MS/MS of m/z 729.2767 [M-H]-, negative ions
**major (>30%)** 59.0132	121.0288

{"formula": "C37H46O15", "precursor_ion": "C37H45O15-", "fragments": "59.0132 C2H3O2-", "diagnostic_ions": "59.0132 = acetate or sugar cross-ring ion", "rdbe": "15", "class": "Carboxylic acids and derivatives", "np_class": "Terpenoids > Diterpenoids > Jatrophane diterpenoids", "name": "Kansuinin A", "smiles": "C=C1C(OC(C)=O)C(OC(=O)c2ccccc2)C(OC(C)=O)C(C)(C)C2OC(O)(C(C)C2=O)C2(OC(C)=O)CC(C)C(OC(C)=O)C2C1OC(C)=O", "main_family": "Euphorbiaceae", "instrument": "Orbitrap ID-X", "collision_energy": "NCE 15"}
